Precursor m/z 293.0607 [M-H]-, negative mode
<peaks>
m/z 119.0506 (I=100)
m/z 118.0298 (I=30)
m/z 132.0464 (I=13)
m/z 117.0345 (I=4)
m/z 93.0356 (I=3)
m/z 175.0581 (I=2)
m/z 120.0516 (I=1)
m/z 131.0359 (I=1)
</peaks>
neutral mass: 294.0674
candidate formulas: C13H14N2O4S (+1.9 ppm), C7H17Cl2FN4O3 (+6.1 ppm), C8H14F4N2O3S (+6.3 ppm), C11H11FN6OS (-6.6 ppm), C9H14N2O9 (-6.6 ppm); 56 CHNOPSFCl formulas within 10 ppm
formula: C13H14N2O4S
fragments: 132.0464 C8H6NO-; 118.0298 C7H4NO-; 117.0345 C8H5O-; 93.0356 C6H5O-
rdbe: 8
smiles: O=C(Cc1noc2ccccc12)NC1CCS(=O)(=O)C1
name: 2-(1,2-benzoxazol-3-yl)-N-(1,1-dioxo-1lambda6-thiolan-3-yl)acetamide
instrument: Bruker timsTOF Pro 2
collision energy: 60 eV
ccs: 165.1
